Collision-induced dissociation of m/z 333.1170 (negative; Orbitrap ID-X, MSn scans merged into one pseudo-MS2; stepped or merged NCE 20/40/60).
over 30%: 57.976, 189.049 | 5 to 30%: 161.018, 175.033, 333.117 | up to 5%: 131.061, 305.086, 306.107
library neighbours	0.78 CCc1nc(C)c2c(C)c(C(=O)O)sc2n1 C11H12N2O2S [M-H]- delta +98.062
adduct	[M-H]-
formula	C19H18N4S
fragments	305.086 C17H13N4S-, 189.049 C10H9N2S-, 175.033 C9H7N2S-, 161.018 C8H5N2S-
neutral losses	C2H4 (ethylene) to 305.086
rdbe	13
smiles	Cc1ccc2nc(CSc3nc4c(cc3C#N)CCCC4)[nH]c2c1
